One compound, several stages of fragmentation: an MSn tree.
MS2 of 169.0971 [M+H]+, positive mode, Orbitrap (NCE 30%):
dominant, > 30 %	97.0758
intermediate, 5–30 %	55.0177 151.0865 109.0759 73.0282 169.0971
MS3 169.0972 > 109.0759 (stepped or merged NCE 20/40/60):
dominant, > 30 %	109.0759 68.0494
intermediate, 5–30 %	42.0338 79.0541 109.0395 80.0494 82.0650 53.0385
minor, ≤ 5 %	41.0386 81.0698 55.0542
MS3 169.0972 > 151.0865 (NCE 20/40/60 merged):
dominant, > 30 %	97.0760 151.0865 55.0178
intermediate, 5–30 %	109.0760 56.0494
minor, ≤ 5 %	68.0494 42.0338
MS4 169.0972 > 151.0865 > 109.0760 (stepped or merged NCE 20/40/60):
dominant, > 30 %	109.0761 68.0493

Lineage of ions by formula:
C8H13N2O2+ -(C2H4O2)-> C6H9N2+
C8H13N2O2+ -(H2O)-> C8H11N2O+ -(C2H2O)-> C6H9N2+
{"formula": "C8H12N2O2", "smiles": "Cc1cc(C)n(CCC(=O)O)n1", "name": "3-(3,5-dimethyl-1H-pyrazol-1-yl)propanoic acid"}
